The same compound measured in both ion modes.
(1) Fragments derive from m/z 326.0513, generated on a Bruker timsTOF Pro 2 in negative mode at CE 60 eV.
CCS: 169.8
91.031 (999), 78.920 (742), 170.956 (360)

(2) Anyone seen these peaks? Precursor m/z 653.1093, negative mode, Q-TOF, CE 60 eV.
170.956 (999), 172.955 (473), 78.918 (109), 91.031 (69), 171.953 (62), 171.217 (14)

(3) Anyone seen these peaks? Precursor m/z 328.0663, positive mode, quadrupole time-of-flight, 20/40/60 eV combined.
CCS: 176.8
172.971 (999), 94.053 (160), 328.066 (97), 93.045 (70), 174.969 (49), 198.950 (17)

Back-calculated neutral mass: 327.0586 from 326.0513 as [M-H]-; 327.0583 from 653.1093 as [2M-H]-; 327.0590 from 328.0663 as [M+H]+.
Question: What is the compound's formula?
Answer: C13H18BrN3O2
Question: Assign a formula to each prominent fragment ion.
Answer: from the [2M-H]- precursor, 170.956 C5H4BrN2-; 91.031 C5H3N2-; 78.918 Br-
Question: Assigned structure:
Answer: n1ccc(NC(=O)NC2CCOC(C)(C)C2)c(Br)c1
